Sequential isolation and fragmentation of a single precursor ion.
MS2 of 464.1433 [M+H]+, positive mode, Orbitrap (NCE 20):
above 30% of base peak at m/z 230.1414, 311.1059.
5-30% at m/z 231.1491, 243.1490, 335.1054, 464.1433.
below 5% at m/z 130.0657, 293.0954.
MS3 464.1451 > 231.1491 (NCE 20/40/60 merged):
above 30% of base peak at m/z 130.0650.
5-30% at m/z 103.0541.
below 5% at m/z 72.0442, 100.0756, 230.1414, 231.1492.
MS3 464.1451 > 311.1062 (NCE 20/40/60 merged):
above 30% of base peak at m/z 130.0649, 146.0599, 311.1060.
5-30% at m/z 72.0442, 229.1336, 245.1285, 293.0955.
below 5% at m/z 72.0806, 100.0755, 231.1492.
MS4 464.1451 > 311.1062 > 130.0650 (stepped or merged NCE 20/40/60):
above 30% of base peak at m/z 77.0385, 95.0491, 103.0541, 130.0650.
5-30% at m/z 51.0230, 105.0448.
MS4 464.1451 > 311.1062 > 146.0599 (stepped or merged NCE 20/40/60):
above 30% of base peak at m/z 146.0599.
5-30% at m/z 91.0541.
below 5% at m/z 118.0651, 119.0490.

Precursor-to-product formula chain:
C22H24F2N3O4S+ -(C8H5F2NO3S)-> C14H19N2O+
{"formula": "C22H23F2N3O4S", "smiles": "c1cc(F)cc(F)c1NC(=O)CS(=O)(=O)c1cn(CC(=O)N(CC)CC)c2ccccc12"}
